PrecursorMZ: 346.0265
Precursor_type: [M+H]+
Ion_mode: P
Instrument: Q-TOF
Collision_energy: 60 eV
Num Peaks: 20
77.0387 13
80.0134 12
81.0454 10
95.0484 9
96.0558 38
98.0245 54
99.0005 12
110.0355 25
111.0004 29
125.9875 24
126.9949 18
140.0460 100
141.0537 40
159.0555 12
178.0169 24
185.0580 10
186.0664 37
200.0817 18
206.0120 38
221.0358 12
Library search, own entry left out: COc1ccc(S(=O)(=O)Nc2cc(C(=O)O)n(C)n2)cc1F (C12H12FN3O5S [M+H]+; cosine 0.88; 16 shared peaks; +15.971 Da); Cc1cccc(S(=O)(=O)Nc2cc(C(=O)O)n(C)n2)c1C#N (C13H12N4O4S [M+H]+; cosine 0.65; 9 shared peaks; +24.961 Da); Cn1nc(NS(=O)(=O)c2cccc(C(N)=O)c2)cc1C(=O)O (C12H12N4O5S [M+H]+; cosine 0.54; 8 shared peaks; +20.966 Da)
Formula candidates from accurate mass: C12H12ClN3O5S (+1.8 ppm), C9H11Cl2F2N5O3 (-4.3 ppm), C12H5FN7O3P (+4.8 ppm), C8H14Cl2N5O4P (+9.2 ppm); 111 CHNOPSFCl formulas within 10 ppm
What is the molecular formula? C12H12ClN3O5S
Neutral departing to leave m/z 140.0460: C7H7ClO3S
Resolved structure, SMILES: COc1ccc(S(=O)(=O)Nc2cc(C(=O)O)n(C)n2)cc1Cl
